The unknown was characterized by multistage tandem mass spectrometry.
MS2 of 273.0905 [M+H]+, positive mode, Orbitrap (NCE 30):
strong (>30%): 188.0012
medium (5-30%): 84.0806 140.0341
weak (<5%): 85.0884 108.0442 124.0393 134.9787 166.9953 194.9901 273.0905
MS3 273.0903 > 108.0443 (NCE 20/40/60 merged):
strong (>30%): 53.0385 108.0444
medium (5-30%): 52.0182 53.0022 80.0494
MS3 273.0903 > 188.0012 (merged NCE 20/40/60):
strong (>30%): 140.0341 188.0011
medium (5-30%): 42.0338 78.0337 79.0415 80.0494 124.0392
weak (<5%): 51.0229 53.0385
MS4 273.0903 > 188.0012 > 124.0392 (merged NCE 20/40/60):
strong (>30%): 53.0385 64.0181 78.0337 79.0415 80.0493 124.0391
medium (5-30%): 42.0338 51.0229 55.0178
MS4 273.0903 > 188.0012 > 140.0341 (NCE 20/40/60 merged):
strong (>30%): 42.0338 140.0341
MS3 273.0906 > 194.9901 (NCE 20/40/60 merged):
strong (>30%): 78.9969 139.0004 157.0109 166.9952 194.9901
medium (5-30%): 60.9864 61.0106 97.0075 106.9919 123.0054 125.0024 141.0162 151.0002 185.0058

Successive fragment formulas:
C11H17N2O4S+ -(C5H11NO3S)-> C6H6NO+
C11H17N2O4S+ -(C5H11N)-> C6H6NO4S+ -(O2S)-> C6H6NO2+
C11H17N2O4S+ -(C5H11N)-> C6H6NO4S+ -(OS)-> C6H6NO3+
1. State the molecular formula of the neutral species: C11H16N2O4S
2. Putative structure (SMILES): Cn1cc(S(=O)(=O)N2CCCCC2)cc1C(=O)O
